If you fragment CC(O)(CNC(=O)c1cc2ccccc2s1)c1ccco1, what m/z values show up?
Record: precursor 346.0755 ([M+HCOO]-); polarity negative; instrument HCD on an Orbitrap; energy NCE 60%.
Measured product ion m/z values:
133.011 100
41.998 36 CNO-
44.998 28
98.024 13 C4H4NO2-
70.029 6 C3H4NO-
67.018 3 C4H3O-
177.001 2
